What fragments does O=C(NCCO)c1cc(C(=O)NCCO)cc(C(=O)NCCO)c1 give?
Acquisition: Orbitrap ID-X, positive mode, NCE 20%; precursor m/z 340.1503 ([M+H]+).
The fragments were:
44.049	203
150.019	21
236.056	30
279.098	999
297.109	212
323.125	107
340.151	168
